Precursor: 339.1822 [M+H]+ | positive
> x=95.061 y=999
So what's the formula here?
C19H22N4O2
Give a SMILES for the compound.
Cn1cc(CN2CCCN(C(=O)c3cc4ccccc4o3)CC2)cn1
Compound:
1-(1-benzofuran-2-carbonyl)-4-[(1-methyl-1H-pyrazol-4-yl)methyl]-1,4-diazepane
Instrument:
Bruker timsTOF Pro 2
Energy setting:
60 eV
Collision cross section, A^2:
183.3
